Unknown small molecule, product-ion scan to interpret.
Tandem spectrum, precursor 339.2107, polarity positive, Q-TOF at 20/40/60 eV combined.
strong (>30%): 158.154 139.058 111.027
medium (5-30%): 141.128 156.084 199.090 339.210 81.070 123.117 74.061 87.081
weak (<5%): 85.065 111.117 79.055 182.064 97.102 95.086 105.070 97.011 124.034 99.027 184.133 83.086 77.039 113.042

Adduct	[M+H]+
Fragments	199.090 C9H15N2OS+, 158.154 C9H20NO+, 156.084 C8H14NS+, 141.128 C9H17O+, 139.058 C8H11S+, 123.117 C9H15+, 111.027 C6H7S+, 81.070 C6H9+
Formula	C18H30N2O2S
Groups	urea, thiophene
Smiles	C(C)(C)(C)C1CC(NC(=O)NC(C)Cc2ccc(C)s2)CCO1
